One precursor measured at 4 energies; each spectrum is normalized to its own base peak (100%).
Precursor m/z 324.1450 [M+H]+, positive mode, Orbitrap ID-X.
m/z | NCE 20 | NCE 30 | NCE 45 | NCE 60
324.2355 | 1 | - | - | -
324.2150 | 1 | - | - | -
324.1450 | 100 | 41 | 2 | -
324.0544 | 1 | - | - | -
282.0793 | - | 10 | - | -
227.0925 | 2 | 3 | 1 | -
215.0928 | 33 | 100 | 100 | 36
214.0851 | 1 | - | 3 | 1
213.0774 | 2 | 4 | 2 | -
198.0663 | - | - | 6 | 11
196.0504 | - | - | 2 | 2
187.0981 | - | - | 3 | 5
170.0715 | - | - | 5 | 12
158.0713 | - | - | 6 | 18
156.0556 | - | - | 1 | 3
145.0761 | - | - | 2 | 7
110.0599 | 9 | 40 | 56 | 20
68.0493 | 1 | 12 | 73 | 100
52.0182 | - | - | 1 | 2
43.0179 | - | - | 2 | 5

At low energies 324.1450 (C17H18N5O2+) dominates the spectrum; 68.0493 (C4H6N+) does so at high energies.
Which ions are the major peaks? 215.0928 C11H11N4O+, 198.0663 C11H8N3O+, 170.0715 C10H8N3+, 158.0713 C9H8N3+, 110.0599 C6H8NO+, 68.0493 C4H6N+
Composition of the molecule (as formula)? C17H17N5O2
2D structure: Cc1noc(C)c1CN1CC(O)=C(c2nc3ccccc3[nH]2)C1=N
